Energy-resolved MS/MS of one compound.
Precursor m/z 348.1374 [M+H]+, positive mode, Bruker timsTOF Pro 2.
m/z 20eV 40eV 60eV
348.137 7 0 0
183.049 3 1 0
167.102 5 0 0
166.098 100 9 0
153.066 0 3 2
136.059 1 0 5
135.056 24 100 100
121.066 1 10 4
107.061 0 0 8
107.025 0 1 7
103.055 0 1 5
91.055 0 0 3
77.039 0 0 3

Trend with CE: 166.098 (C8H12N3O+) dominant early, 135.056 (C7H7N2O+) dominant late.
Formula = C17H21N3O3S
Smiles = CC(c1ccc(S(C)(=O)=O)cc1)N(C)C(=O)c1cn2c(n1)CCC2
Name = N-[1-(4-methanesulfonylphenyl)ethyl]-N-methyl-5H,6H,7H-pyrrolo[1,2-a]imidazole-2-carboxamide
